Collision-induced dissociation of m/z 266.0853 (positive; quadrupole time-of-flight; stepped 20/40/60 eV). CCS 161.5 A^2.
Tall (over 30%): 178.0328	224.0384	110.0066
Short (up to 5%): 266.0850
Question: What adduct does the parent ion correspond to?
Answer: [M+H]+
Question: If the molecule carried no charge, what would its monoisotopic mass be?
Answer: 265.0773
Question: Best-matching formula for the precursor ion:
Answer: C13H16NO3S+
Question: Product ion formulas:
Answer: 224.0384 C10H10NO3S+, 178.0328 C9H8NOS+
Question: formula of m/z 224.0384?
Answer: C10H10NO3S+
Question: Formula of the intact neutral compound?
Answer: C13H15NO3S
Question: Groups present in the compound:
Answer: ester; thiophene
Question: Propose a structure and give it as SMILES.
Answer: c1csc(-c2nc(CC(=O)OC(C)C)c(C)o2)c1
